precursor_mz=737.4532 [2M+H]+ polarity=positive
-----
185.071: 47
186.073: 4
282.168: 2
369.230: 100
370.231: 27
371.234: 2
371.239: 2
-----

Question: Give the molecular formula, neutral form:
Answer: C21H28N4O2
Question: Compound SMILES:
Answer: O=C(c1cnn(Cc2ccccc2)c1)N1CCC(CN2CCOCC2)CC1
Question: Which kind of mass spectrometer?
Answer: Bruker timsTOF Pro 2
Question: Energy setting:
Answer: stepped 20/40/60 eV
Question: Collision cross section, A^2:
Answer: 271.3
